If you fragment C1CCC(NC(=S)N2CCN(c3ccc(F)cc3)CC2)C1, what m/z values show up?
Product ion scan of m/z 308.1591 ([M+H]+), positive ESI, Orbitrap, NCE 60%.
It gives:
m/z 181.114; RelativeIntensity 0.33; ann C10H14FN2+
m/z 179.098; RelativeIntensity 0.07; ann C10H12FN2+
m/z 164.087; RelativeIntensity 0.05; ann C10H11FN+
m/z 138.071; RelativeIntensity 1.00; ann C8H9FN+
m/z 136.056; RelativeIntensity 0.13; ann C8H7FN+
m/z 69.070; RelativeIntensity 0.14; ann C5H9+
m/z 59.990; RelativeIntensity 0.13; ann CH2NS+
m/z 44.049; RelativeIntensity 0.17; ann C2H6N+
